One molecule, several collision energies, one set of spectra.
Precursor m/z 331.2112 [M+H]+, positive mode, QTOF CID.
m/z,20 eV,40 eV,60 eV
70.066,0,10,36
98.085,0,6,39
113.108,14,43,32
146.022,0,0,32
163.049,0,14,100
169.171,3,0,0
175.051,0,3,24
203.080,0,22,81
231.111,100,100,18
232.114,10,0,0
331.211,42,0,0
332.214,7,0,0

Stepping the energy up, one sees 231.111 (C11H14F3N2+) lose its lead to 163.049 (C6H6F3N2+).
Fragments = 231.111 C11H14F3N2+; 203.080 C9H10F3N2+; 163.049 C6H6F3N2+; 146.022 C6H3F3N+; 113.108 C6H13N2+; 98.085 C5H10N2+; 70.066 C4H8N+
Formula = C16H25F3N4
Smiles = CN1CCN(CCC(C)(C)Nc2ccc(C(F)(F)F)cn2)CC1
Name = N-[2-methyl-4-(4-methylpiperazin-1-yl)butan-2-yl]-5-(trifluoromethyl)pyridin-2-amine
